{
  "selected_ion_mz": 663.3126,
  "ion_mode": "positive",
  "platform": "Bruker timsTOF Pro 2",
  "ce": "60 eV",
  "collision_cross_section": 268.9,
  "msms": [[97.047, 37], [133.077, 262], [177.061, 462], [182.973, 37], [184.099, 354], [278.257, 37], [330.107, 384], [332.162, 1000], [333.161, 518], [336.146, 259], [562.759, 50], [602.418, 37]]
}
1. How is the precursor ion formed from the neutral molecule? [2M+H]+
2. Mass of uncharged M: 331.1532
3. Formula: C17H21N3O4
4. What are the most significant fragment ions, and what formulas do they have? 332.162 C17H22N3O4+, 184.099 C9H14NO3+, 133.077 C8H9N2+
5. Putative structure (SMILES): n1cccc(C2C(C(=O)N3CCC4(COC4)C3)OCC(=O)N2C)c1
